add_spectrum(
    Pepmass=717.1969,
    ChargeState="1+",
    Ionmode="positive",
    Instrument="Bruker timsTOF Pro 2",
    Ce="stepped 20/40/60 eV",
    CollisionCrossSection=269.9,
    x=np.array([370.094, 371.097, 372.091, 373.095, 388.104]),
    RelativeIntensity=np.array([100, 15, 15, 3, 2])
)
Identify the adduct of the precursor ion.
[2M+Na]+
If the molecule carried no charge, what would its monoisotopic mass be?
347.1037
What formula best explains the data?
C17H18ClN3O3
